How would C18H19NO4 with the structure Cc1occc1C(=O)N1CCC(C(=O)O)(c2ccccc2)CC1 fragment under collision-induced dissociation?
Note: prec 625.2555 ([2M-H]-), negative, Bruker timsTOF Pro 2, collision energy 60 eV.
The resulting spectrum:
91.0555 67
94.0285 50
124.0414 84
150.0571 169
186.0951 26
211.0640 40
238.0870 106
250.1264 50
268.1343 999
Collision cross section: 257.2
